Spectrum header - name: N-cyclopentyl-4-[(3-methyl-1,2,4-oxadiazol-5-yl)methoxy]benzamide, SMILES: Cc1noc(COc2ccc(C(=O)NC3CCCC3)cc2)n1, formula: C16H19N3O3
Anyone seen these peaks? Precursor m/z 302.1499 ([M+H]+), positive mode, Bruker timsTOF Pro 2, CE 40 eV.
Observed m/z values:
69.0452 | 43 C3H5N2+ / 77.0390 | 32 C6H5+ / 79.0545 | 26 C6H7+ / 98.0478 | 79 C4H6N2O+ / 103.0182 | 34 C7H3O+ / 107.0495 | 100 C7H7O+ / 120.0448 | 36 C7H6NO+ / 121.0290 | 33 C7H5O2+ / 133.0292 | 27 C8H5O2+ / 148.0398 | 20 C8H6NO2+ / 150.0553 | 38 C8H8NO2+ / 217.0613 | 92 C11H9N2O3+
Collision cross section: 180.0
